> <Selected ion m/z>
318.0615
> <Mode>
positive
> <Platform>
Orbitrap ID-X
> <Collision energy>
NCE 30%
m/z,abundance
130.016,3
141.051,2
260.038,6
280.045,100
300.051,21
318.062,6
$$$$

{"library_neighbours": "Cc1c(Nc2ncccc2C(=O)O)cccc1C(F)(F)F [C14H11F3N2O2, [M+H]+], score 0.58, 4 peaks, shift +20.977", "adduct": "[M+H]+", "candidate_formulas": "C13H11ClF3N3O (-0.2 ppm), C8H17ClFN5OS2 (-1.5 ppm), C8H8F5N5O3 (-1.6 ppm); 32 CHNOPSFCl formulas within 5 ppm", "formula": "C13H11ClF3N3O", "fragments": "300.051 C13H10ClF3N3+, 280.045 C13H9ClF2N3+, 260.038 C13H8ClFN3+", "neutral_losses": "H2O (water) to 300.051", "smiles": "OC(CNc1ncc(Cl)cn1)(c1ccccc1)C(F)(F)F"}
